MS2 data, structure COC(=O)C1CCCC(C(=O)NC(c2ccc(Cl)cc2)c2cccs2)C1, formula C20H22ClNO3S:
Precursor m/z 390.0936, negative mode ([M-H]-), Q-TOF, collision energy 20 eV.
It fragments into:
(152.072, 13) C8H10NO2-;(201.060, 8);(358.067, 100) C19H17ClNO2S-;(390.093, 84) C20H21ClNO3S-
Collision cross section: 199.6
